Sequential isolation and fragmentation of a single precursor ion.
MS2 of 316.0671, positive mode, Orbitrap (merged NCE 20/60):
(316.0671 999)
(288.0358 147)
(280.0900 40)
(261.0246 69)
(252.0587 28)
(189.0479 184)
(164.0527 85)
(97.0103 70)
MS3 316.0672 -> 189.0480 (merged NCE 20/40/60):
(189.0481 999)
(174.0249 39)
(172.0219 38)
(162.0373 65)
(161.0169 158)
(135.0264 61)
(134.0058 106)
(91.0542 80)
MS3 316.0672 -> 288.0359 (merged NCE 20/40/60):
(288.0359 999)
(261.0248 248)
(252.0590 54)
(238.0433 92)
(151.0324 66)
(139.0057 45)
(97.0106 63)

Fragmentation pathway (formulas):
C16H15ClN3S+ -(C6H6ClN)-> C10H9N2S+
C16H15ClN3S+ -(C2H4)-> C14H11ClN3S+
Q: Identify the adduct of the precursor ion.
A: [M+H]+
Q: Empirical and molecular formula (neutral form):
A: C16H14ClN3S
Q: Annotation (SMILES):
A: Clc1cccc(Nc2ncnc3sc4c(c23)CCCC4)c1
